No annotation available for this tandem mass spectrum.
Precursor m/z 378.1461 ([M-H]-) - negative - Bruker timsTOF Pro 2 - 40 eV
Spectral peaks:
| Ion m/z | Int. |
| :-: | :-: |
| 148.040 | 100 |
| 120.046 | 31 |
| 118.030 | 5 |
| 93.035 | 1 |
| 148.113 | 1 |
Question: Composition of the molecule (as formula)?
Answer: C21H21N3O4
Question: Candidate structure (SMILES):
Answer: O=C(CCN1C(=O)COc2ccccc21)Nc1cccc(N2CCCC2=O)c1
